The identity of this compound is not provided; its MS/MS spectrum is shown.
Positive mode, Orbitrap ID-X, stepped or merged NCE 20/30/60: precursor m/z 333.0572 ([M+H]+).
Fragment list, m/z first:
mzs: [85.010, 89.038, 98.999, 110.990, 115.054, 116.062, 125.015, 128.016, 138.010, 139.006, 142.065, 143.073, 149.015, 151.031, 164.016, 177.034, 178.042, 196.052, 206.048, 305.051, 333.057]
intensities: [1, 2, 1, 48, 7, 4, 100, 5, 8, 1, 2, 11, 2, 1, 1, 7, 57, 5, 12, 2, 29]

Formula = C15H13ClN4OS
Groups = amide; benzene ring; thiophene; aryl chloride
Smiles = O=C(NCc1cn(Cc2ccccc2Cl)nn1)c1cccs1
